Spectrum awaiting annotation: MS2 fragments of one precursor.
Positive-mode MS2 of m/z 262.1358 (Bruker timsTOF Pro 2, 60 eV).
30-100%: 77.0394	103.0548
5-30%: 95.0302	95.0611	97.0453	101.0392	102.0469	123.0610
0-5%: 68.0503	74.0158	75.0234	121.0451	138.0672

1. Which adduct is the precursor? [M+H]+
2. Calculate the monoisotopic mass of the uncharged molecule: 261.1277
3. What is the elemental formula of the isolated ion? C14H17FN3O+
4. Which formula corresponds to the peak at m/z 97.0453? C6H6F+
5. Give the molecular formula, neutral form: C14H16FN3O
6. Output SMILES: Cc1n[nH]c(C)c1NC(=O)C(C)c1cccc(F)c1
